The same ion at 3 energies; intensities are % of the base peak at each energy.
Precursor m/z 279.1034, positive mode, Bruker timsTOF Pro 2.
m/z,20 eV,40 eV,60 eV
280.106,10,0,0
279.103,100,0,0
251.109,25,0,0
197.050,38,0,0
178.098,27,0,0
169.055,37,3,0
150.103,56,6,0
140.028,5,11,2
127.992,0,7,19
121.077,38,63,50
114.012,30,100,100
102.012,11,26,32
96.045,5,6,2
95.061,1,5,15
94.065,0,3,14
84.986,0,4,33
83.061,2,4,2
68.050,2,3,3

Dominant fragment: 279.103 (C11H15N6OS+) at low energy, 114.012 (C3H4N3S+) at high energy.
- Ion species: [M+H]+
- For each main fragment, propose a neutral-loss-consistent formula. 251.109 C10H15N6S+, 197.050 C7H9N4OS+, 178.098 C9H12N3O+, 169.055 C6H9N4S+, 150.103 C8H12N3+, 127.992 C3H2N3OS+, 121.077 C7H9N2+, 114.012 C3H4N3S+
- Give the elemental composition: C11H14N6OS
- Assigned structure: Cc1cnn(C2CN(CC(=O)Nc3nncs3)C2)c1
